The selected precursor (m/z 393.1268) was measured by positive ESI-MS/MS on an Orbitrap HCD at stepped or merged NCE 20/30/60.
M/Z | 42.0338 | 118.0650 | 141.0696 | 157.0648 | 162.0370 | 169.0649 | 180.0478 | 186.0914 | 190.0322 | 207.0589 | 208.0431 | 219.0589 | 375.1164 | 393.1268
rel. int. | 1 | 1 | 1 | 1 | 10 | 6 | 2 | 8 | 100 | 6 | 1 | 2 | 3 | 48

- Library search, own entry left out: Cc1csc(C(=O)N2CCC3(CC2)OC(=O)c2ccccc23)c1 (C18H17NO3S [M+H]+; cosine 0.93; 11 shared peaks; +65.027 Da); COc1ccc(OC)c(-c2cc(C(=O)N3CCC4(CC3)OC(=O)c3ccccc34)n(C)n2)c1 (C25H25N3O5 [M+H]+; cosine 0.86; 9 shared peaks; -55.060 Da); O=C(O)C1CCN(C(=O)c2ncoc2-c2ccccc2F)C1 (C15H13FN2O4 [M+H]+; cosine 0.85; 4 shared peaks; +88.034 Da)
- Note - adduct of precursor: [M+H]+
- From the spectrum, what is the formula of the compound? C22H20N2O3S
- Which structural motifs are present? lactone, amide, benzene ring, piperidine, thiazole
- Structure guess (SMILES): CCc1nc2ccc(C(=O)N3CCC4(CC3)OC(=O)c3ccccc34)cc2s1
